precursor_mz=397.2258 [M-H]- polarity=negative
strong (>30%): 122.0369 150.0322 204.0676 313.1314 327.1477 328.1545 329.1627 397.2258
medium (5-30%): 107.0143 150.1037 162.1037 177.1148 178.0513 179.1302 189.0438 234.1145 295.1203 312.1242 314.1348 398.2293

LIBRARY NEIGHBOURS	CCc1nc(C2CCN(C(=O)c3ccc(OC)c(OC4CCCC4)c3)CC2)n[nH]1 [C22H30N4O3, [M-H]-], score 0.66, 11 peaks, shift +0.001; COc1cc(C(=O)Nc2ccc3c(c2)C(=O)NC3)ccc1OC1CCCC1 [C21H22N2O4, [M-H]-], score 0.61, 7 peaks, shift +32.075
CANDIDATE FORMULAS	C22H30N4O3 (+3.2 ppm), C12H28F2N10O3 (+4.2 ppm), C20H40Cl2O3 (-6.0 ppm), C21H34O7 (+6.6 ppm); 59 CHNOPSFCl formulas within 10 ppm
FORMULA	C22H30N4O3
SMILES	CCc1nc(C2CCN(C(=O)c3ccc(OC4CCCC4)c(OC)c3)CC2)n[nH]1
INSTRUMENT	Bruker timsTOF Pro 2
COLLISION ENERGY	40 eV
CCS	212.3
